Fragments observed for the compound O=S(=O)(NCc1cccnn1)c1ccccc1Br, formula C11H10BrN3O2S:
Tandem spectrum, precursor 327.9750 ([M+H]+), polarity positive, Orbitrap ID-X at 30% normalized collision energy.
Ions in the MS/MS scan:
- +++, 30-100%: 108.0553 [C5H6N3+]
- ++, 5-30%: 94.0410; 109.0631 [C5H7N3+]; 182.9550; 218.9110 [C6H4BrO2S+]; 327.9751 [C11H11BrN3O2S+]
- +, 0-5%: 65.0383; 172.0173 [C5H6N3O2S+]; 309.9644 [C11H9BrN3OS+]
